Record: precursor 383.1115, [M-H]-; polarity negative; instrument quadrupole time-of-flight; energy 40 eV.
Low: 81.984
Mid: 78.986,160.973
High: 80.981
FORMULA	C17H24N2O4S2
PRECURSOR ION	C17H23N2O4S2-
SMILES	CS(=O)(=O)c1cc(C(=O)NC2CCN(C(=O)C3CCCCC3)C2)cs1
